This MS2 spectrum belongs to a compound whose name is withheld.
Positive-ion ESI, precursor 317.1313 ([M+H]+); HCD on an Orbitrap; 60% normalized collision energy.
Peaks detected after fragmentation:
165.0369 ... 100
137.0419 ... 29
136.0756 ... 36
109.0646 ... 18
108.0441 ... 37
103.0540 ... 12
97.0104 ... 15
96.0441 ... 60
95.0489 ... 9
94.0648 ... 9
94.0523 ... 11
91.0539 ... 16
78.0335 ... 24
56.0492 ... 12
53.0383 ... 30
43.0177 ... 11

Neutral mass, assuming [M+H]+: 317.1313 - 1.0073 = 316.1240 Da.
Tolerance 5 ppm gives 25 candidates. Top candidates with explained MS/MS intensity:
C12H21ClN6S +1.0 ppm, 69%
C17H20N2O2S -1.7 ppm, 100%
C10H17FN8OS +3.2 ppm, 100%
Tie-break: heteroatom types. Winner C17H20N2O2S (-1.7 ppm, RDBE 9); runner-up C10H17FN8OS needs more element kinds.
Annotated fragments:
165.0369 C9H9OS+, loss of C8H12N2O
137.0419 C8H9S+, loss of C9H12N2O2
136.0756 C8H10NO+, loss of C9H11NOS
108.0441 C6H6NO+, loss of C11H15NOS
53.0383 C4H5+, loss of C13H16N2O2S
The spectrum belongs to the C17H20N2O2S compound CCC(=NNC(=O)c1csc2c1CCCC2)c1ccc(C)o1.
